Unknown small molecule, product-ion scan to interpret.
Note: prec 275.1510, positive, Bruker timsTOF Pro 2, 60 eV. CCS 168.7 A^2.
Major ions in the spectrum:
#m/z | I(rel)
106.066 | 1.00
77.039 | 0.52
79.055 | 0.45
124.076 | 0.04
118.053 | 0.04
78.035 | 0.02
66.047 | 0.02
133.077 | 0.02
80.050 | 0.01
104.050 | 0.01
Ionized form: [M+H]+
Which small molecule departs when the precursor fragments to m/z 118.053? C7H13N2O2
Proposed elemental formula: C14H18N4O2
What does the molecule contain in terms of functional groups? amide; pyridine
Give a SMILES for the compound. CCc1ccnc(C(=O)NC(C)(C)c2nc(C)no2)c1
